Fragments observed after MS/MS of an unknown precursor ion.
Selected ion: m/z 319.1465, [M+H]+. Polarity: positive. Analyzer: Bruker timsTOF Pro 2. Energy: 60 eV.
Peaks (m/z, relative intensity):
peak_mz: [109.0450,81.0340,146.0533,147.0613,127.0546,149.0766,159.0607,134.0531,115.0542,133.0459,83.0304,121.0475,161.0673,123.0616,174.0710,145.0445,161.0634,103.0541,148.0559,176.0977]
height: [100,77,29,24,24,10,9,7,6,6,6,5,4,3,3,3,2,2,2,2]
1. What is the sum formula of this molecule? C17H19FN2O3
2. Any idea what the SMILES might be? O=C(CN1CC(O)CC1c1cccc(F)c1)NCc1ccco1
